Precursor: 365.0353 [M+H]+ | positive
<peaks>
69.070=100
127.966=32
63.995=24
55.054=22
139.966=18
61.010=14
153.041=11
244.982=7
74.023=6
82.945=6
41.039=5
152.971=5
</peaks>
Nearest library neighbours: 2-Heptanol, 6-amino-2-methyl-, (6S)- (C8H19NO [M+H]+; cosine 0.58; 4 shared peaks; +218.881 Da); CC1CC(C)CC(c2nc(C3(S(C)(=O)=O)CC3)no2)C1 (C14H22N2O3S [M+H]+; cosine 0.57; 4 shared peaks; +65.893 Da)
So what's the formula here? C12H20Cl4N2O2
Which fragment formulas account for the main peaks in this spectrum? 139.966 C3H4Cl2NO+, 127.966 C2H4Cl2NO+, 69.070 C5H9+, 63.995 CH3ClN+, 55.054 C4H7+
Mass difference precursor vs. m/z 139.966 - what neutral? C9H17Cl2NO
Class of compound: Carboxylic acids and derivatives / Carboxylic acid derivatives
What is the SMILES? O=C(NCCCCCCCCNC(=O)C(Cl)Cl)C(Cl)Cl
MS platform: Orbitrap ID-X
Which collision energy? NCE 60%
